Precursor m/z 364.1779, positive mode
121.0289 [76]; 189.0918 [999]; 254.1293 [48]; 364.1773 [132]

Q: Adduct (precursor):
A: [M+H]+
Q: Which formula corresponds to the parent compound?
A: C20H21N5O2
Q: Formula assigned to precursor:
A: C20H22N5O2+
Q: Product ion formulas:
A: 254.1293 C15H16N3O+, 189.0918 C12H13O2+, 121.0289 C7H5O2+
Q: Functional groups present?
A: amide, benzene ring, pyrazole
Q: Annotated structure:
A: Cc1ccc(-n2nccc2NC(=O)c2cccc(OC3CCCC3)c2)nn1
Q: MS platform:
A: Bruker timsTOF Pro 2
Q: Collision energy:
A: 20 eV
Q: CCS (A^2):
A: 194.8
